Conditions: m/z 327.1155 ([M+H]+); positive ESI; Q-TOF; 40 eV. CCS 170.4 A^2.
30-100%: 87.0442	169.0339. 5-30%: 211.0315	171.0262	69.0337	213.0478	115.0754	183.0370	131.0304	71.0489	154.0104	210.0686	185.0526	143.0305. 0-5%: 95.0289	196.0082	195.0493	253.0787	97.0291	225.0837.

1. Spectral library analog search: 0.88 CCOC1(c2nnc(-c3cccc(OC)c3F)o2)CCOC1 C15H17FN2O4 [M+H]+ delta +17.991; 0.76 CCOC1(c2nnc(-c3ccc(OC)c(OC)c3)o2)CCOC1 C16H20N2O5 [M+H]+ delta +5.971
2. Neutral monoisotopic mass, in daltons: 326.1078
3. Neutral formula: C15H16F2N2O4
4. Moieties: methoxy, benzene ring, aryl fluoride
5. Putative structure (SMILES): CCOC1(c2nnc(-c3c(F)ccc(OC)c3F)o2)CCOC1
